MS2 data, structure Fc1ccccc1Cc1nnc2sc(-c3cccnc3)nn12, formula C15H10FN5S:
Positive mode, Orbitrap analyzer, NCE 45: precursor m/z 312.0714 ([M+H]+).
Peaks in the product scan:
abundant [over 30%]: [109.0443 119.0472 122.0053 136.0549 312.0713]
less abundant [5 to 30%]: [78.0333 83.9897 105.0442 118.0395 154.0658 177.0225 188.0273 216.0336]
low abundance [up to 5%]: [96.0439 135.0472 150.0115 193.0225 226.0771 234.0443 253.0883]
